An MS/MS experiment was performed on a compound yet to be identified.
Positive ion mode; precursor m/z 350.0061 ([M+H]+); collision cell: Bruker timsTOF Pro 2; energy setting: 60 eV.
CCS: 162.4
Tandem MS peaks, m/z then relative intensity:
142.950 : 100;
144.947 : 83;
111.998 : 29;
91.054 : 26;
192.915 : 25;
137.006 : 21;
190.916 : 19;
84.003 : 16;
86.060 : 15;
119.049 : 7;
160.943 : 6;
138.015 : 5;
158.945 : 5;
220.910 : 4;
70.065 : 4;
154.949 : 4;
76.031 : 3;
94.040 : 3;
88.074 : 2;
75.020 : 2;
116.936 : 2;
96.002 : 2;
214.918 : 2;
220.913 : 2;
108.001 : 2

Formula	C12H16BrNO4S
Smiles	CCOc1ccc(Br)cc1S(=O)(=O)N1CCOCC1
Name	4-(5-bromo-2-ethoxybenzenesulfonyl)morpholine
